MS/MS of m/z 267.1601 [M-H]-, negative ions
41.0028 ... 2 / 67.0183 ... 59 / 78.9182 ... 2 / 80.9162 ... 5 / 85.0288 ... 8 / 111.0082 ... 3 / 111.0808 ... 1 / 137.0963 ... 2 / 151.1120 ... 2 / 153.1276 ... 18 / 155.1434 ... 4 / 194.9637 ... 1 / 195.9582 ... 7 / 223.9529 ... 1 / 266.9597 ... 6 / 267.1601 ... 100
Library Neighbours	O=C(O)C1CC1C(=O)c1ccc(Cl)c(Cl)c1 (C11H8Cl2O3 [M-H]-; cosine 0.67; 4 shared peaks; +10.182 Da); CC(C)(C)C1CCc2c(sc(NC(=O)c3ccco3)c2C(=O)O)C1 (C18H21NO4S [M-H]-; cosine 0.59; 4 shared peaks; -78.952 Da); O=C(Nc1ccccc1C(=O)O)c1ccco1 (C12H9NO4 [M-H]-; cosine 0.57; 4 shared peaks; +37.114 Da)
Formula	C15H24O4
Fragments	155.1434 C10H19O-, 153.1276 C10H17O-, 111.0082 C5H3O3-, 85.0288 C4H5O2-, 67.0183 C4H3O-
Rdbe	4
Smiles	CC1CCC(C(C)C)C(OC(=O)C2CC2C(=O)O)C1
Instrument	Orbitrap ID-X
Collision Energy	stepped or merged NCE 20/45/60
